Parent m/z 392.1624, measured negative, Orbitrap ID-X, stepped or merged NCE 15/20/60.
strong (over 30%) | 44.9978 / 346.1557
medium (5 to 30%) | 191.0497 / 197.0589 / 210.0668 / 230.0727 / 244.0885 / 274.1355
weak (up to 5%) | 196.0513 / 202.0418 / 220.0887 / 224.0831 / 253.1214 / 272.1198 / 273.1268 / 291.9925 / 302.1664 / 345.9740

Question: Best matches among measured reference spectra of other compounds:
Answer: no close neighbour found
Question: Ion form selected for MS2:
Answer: [M+HCOO]-
Question: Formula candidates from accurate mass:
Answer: C18H22FN3O3 (-0.9 ppm), C10H24ClF2N7O2 (-1.8 ppm), C21H21N3O2 (+2.4 ppm), C15H23F2N3O4 (-4.2 ppm), C11H27F2N5OS2 (+4.9 ppm); 26 CHNOPSFCl formulas within 5 ppm
Question: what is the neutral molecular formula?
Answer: C18H22FN3O3
Question: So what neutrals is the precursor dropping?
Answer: CH2O2 (formic acid from the adduct) to 346.1557
Question: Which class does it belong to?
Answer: Quinolines and derivatives / Quinoline carboxylic acids
Question: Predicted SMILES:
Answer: CCn1cc(C(=O)O)c(=O)c2c(N)c(F)c(NC3CCCCC3)cc21
